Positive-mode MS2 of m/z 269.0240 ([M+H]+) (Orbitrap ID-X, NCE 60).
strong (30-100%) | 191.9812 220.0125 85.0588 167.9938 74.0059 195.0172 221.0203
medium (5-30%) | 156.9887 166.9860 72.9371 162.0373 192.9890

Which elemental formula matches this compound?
C11H12N2S3
Neutral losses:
CH4S (methanethiol) to 221.0203
Deduced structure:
CSc1nc2sc3c(c2c(=S)[nH]1)CCCC3
